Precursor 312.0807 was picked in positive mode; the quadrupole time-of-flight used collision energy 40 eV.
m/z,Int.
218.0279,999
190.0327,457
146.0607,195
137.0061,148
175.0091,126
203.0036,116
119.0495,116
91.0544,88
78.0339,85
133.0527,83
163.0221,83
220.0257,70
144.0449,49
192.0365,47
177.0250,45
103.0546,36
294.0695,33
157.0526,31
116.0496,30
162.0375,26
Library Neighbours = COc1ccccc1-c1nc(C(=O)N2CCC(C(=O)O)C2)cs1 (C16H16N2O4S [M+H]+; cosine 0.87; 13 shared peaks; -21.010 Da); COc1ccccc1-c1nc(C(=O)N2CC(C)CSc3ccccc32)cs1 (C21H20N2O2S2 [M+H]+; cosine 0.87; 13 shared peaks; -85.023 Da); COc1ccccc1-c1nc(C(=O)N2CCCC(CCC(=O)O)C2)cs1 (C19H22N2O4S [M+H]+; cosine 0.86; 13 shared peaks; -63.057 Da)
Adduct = [M+H]+
Neutral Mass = 311.0728
Formula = C16H13N3O2S
Fragments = 218.0279 C11H8NO2S+, 203.0036 C10H5NO2S+, 190.0327 C10H8NOS+, 175.0091 C9H5NOS+, 91.0544 C7H7+
Smiles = COc1ccccc1-c1nc(C(=O)Nc2ccccn2)cs1
